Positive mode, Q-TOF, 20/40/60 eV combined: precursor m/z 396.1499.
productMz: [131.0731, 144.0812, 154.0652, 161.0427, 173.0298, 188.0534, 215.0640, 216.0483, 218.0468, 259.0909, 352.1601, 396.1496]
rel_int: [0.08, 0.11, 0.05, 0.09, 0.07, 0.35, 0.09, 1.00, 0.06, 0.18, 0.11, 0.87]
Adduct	[M+H]+
Formula	C20H21N5O2S
Fragments	352.1601 C19H22N5S+, 259.0909 C14H15N2OS+, 216.0483 C12H10NOS+, 215.0640 C12H11N2S+, 188.0534 C11H10NS+
Smiles	Cc1ccc(-c2nc(C(=O)N3CCN(c4cnn(C)c4)C(=O)C3)cs2)c(C)c1
